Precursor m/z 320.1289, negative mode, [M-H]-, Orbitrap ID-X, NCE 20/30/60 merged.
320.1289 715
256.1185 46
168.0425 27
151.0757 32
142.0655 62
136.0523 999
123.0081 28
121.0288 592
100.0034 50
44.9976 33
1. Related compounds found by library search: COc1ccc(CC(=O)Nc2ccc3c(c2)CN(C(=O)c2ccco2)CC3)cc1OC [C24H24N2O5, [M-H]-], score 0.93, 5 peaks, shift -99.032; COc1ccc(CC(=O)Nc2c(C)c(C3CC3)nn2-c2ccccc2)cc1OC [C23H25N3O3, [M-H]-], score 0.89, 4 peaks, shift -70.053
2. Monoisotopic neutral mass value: 321.1365
3. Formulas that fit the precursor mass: C20H19NO3 (-1.0 ppm), C15H19F4NO2 (+3.1 ppm), C14H25Cl2N3O (-4.0 ppm); 21 CHNOPSFCl formulas within 5 ppm
4. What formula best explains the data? C20H19NO3
5. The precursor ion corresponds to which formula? C20H18NO3-
6. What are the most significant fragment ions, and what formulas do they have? 151.0757 C9H11O2-; 142.0655 C10H8N-; 136.0523 C8H8O2-; 121.0288 C7H5O2-
7. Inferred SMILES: COc1ccc(CC(=O)Nc2cccc3ccccc23)cc1OC
